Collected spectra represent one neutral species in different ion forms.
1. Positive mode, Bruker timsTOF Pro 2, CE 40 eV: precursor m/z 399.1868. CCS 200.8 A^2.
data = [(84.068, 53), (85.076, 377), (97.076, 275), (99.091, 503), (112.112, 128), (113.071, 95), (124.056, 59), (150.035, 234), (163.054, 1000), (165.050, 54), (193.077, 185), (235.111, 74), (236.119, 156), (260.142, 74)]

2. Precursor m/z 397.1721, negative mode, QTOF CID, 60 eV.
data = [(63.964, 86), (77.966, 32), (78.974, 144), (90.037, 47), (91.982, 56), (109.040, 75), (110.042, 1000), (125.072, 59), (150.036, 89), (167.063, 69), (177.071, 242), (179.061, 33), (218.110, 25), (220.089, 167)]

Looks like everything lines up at 398.1795 from 399.1868 as [M+H]+, 398.1794 from 397.1721 as [M-H]- neutral.
1. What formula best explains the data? C18H27FN4O3S
2. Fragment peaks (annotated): from the [M+H]+ precursor, 163.054 C5H11N2O2S+; 150.035 C8H5FNO+; 99.091 C5H11N2+; 97.076 C5H9N2+; 85.076 C4H9N2+
3. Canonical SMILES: C1CCCCCN1S(=O)(=O)N1CCN(CC(=O)Nc2cccc(F)c2)CC1
